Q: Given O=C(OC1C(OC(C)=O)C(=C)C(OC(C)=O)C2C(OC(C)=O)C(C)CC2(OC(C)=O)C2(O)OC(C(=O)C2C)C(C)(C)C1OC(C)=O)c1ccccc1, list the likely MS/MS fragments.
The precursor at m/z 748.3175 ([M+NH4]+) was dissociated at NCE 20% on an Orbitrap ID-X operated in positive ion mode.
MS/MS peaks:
strong (>30%): 105.0329 [C7H5O+] 309.1484 327.1588 369.1692
medium (5-30%): 145.0640 281.1534 299.1637 341.1740 345.1690 387.1803 429.1899 431.1838 447.2013 491.2068 551.2286 [C31H35O9+] 611.2484 [C33H39O11+]
